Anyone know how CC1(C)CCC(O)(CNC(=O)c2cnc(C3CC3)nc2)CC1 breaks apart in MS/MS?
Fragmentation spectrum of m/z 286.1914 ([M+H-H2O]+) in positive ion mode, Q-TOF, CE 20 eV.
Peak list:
81.072/3 119.060/4 123.117/30 147.056/59 164.083/25 176.083/5 286.192/100
Collision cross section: 176.8
